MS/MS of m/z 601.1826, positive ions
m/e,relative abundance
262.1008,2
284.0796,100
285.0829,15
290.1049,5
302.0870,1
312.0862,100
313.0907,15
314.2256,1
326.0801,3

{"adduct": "[2M+Na]+", "neutral_mass": "289.0964", "formula": "C16H11N5O", "name": "11-methyl-5-phenyl-3,6,7,8,9-pentaazatricyclo[8.4.0.0,2,7]tetradeca-1(10),2,5,8,11,13-hexaen-4-one", "smiles": "Cc1cccc2c1nnn1nc(-c3ccccc3)c(=O)nc21", "instrument": "Bruker timsTOF Pro 2", "collision_energy": "20 eV", "ccs": "285.6"}
